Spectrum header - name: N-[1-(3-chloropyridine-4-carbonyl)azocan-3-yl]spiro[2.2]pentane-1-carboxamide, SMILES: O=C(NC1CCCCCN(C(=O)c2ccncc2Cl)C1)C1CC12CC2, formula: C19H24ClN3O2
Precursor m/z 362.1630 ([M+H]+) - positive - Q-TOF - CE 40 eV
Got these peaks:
MZ = 65.039; int = 0.04; ion = C5H5+
MZ = 67.054; int = 0.14; ion = C5H7+
MZ = 95.049; int = 0.07; ion = C6H7O+
MZ = 95.086; int = 0.10; ion = C7H11+
MZ = 110.097; int = 0.24; ion = C7H12N+
MZ = 111.995; int = 0.08; ion = C5H3ClN+
MZ = 112.076; int = 0.03; ion = C6H10NO+
MZ = 139.990; int = 1.00; ion = C6H3ClNO+
MZ = 157.016; int = 0.03; ion = C6H6ClN2O+
MZ = 251.095; int = 0.39; ion = C13H16ClN2O+
MZ = 268.121; int = 0.04; ion = C13H19ClN3O+
CCS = 186.8
